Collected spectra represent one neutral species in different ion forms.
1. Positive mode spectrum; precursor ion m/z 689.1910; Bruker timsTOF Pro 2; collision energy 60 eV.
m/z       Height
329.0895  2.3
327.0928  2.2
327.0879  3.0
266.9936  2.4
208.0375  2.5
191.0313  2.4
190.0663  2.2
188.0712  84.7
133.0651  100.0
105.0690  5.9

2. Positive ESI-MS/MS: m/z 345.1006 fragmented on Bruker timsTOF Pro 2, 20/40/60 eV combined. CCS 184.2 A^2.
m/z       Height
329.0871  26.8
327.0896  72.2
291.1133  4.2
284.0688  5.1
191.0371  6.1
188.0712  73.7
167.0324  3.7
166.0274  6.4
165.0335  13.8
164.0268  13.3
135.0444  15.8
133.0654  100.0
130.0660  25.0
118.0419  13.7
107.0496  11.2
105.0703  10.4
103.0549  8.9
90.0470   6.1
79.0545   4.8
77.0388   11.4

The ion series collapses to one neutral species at 344.0919 from 689.1910 as [2M+H]+, 344.0933 from 345.1006 as [M+H]+.
- State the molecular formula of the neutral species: C18H17ClN2O3
- Interpreted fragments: from the [2M+H]+ precursor, 188.0712 C11H10NO2+
- Best-matching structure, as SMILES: COc1cccc(-c2cnc(CNc3cc(CO)ccc3Cl)o2)c1
